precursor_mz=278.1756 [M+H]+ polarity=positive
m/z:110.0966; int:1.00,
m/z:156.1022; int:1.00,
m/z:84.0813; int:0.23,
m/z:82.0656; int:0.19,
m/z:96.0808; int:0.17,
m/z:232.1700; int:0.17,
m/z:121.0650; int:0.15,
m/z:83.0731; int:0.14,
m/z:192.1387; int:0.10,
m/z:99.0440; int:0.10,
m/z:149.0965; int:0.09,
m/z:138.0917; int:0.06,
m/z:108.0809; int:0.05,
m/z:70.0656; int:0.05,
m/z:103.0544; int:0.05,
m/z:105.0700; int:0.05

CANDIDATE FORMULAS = C16H23NO3 (+1.9 ppm), C13H24FNO4 (-2.2 ppm), C11H24ClN5O (+5.0 ppm); 8 CHNOPSFCl formulas within 10 ppm
FORMULA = C16H23NO3
FRAGMENTS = 156.1022 C8H14NO2+, 110.0966 C7H12N+, 84.0813 C5H10N+
DIAGNOSTIC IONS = 84.0813 = tetrahydropyridinium (piperidine type)
SMILES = CCc1cccc(OCCN2CCCC(C(=O)O)C2)c1
INSTRUMENT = Bruker timsTOF Pro 2
COLLISION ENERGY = 40 eV
CCS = 169.9
